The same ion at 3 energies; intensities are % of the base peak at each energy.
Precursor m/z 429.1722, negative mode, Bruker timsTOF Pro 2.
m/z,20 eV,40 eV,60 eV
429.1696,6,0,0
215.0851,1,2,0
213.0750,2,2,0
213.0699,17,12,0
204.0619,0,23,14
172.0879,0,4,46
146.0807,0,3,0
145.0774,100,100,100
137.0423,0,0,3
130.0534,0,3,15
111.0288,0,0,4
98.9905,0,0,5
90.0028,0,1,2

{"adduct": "[M-H]-", "fragments": "213.0699 C9H13N2O2S-; 204.0619 C10H10N3S-; 172.0879 C10H10N3-", "formula": "C20H26N6O3S", "smiles": "CCc1ccccc1-n1cnnc1SCC(=O)NC1CCC(C(=O)NC(N)=O)CC1"}
